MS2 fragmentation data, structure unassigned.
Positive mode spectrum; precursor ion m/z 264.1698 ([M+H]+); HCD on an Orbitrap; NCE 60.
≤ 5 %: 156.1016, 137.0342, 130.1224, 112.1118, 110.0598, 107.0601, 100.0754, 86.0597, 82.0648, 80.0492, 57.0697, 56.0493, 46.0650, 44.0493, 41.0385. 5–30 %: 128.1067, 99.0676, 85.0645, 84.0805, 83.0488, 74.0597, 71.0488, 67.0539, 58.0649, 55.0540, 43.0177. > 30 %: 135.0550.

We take [M+H]+, so the intact neutral weighs 264.1698 - 1.0073 = 263.1625 Da.
A 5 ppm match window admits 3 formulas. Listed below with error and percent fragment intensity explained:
C9H22ClN7 0.0 ppm, 22%
C7H18FN9O +2.6 ppm, 57%
C14H21N3O2 -3.2 ppm, 100%
The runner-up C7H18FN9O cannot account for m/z 156.1016, which C14H21N3O2 explains as C8H14NO2+.
Assigned: C14H21N3O2; ppm error -3.2; rings + double bonds 6.
Candidate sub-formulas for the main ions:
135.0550 C7H7N2O+, loss of C7H15NO
128.1067 C7H14NO+, loss of C7H8N2O
85.0645 C5H9O+, loss of C9H13N3O
83.0488 C5H7O+, loss of C9H15N3O
55.0540 C4H7+, loss of C10H15N3O2
Likely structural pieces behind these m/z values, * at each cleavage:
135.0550 *C(=O)Nc1ccncc1C
128.1067 *N(CC)CC1CCCO1
85.0645 *CC1CCCO1
83.0488 *CC1CCCO1
The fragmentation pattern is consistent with CCN(CC1CCCO1)C(=O)Nc1ccncc1C, formula C14H21N3O2.
